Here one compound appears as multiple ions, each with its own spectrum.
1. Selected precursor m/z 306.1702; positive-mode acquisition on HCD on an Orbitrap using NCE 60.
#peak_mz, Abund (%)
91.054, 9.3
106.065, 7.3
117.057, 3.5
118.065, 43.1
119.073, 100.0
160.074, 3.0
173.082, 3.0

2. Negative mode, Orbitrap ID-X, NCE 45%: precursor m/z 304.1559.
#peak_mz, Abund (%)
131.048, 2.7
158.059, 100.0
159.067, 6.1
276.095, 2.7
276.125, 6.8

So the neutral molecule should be 305.1629 from 306.1702 as [M+H]+, 305.1632 from 304.1559 as [M-H]-.
Formula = C18H19N5
Fragments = from the [M+H]+ precursor, 119.073 C8H9N+, 118.065 C8H8N+, 117.057 C8H7N+, 106.065 C7H8N+, 91.054 C7H7+
Smiles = n1cnc(-c2cccc(NCc3ccc(C4CCC4)nc3)c2)[nH]1
